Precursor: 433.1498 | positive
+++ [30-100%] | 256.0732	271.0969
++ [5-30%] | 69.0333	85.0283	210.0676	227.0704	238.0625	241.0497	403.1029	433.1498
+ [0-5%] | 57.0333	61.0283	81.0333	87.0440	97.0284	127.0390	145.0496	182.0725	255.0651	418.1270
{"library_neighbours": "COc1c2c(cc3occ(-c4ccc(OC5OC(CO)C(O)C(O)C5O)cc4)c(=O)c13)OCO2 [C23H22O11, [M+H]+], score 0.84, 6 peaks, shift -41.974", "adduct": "[M+H]+", "neutral_mass": "432.1420", "formula": "C22H24O9", "fragments": "271.0969 C16H15O4+, 256.0732 C15H12O4+, 85.0283 C4H5O2+", "class": "Benzenoids > Anthracenes", "smiles": "COc1c(O)ccc2c1C(=O)c1c(O)cc(C)cc1C2C1OC(CO)C(O)C(O)C1O", "name": "Homonataloin B", "instrument": "Orbitrap ID-X", "collision_energy": "stepped or merged NCE 20/30/60"}
